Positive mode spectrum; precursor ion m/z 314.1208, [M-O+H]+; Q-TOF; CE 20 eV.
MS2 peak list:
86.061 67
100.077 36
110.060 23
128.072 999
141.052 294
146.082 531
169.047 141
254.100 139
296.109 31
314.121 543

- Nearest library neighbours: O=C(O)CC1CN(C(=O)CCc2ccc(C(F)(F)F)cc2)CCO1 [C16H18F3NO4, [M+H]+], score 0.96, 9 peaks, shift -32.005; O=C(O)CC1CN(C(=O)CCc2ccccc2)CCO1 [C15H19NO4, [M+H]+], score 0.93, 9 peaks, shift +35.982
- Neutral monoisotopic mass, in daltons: 329.1075
- Give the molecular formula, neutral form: C15H17F2NO5
- Give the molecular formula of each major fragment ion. 146.082 C6H12NO3+, 141.052 C8H7F2+, 128.072 C6H10NO2+
- Functional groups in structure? carboxylic acid, amide, benzene ring, aryl fluoride
- Structure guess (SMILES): O=C(O)CCN(Cc1ccc(F)c(F)c1)C(=O)C1COCCO1
